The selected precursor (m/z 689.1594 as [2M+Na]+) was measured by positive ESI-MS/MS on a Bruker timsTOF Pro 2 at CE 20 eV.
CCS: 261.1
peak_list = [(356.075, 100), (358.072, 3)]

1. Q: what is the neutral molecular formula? C14H15ClF3N3O
